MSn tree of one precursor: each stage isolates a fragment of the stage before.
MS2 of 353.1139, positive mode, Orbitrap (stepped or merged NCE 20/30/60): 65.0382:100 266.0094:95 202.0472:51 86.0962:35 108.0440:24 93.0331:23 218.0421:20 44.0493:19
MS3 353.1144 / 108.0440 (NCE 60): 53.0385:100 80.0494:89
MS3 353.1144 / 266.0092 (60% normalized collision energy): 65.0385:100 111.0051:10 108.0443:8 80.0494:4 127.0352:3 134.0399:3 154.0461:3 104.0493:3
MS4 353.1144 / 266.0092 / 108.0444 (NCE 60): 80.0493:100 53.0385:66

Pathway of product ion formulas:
C14H20F3N2O3S+, minus C5H13N gives C9H7F3NO3S+
By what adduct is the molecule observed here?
[M+H]+
Elemental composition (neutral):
C14H19F3N2O3S
Molecular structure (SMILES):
c1(NC(=O)CC(F)(F)F)ccc(S(=O)(=O)N(C)CCCC)cc1
